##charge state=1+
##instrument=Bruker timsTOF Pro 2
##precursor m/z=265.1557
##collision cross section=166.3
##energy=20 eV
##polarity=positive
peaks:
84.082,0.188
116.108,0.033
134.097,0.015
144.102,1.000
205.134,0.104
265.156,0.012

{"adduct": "[M+H]+", "formula": "C14H20N2O3", "groups": "ester, amide, methoxy, secondary amine, benzene ring", "smiles": "CCC(NC(C)C(=O)Nc1ccccc1)C(=O)OC"}
